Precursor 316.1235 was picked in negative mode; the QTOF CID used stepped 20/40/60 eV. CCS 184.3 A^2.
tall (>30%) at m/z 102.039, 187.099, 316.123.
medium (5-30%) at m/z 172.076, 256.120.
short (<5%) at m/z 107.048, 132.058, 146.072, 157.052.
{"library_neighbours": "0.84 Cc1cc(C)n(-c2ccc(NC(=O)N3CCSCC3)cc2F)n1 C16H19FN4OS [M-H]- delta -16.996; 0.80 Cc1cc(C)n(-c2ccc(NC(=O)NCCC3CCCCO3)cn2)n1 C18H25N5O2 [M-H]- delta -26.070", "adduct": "[M-H]-", "formula": "C15H19N5OS", "smiles": "Cc1cc(C)n(-c2ccc(NC(=O)N3CCSCC3)cn2)n1"}
